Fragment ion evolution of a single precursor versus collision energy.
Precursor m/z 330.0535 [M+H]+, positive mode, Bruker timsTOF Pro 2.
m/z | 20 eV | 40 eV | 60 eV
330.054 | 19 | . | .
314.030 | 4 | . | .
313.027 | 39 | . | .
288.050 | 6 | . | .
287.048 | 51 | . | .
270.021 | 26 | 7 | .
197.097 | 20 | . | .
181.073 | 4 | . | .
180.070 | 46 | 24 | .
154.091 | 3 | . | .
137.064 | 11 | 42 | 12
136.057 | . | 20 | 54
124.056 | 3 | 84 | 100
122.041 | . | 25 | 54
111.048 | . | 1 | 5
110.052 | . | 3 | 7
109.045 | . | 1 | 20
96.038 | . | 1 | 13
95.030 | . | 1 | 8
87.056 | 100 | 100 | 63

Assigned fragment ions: 313.027 C10H9F4N2O3S+, 287.048 C9H11F4N2O2S+, 270.021 C9H8F4NO2S+, 197.097 C9H12FN3O+, 137.064 C8H8FN+, 122.041 C7H5FN+, 87.056 C3H7N2O+
Elemental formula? C10H11F4N3O3S
Connectivity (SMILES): C(CNC(N)=O)Nc1ccc(F)cc1S(=O)(=O)C(F)(F)F
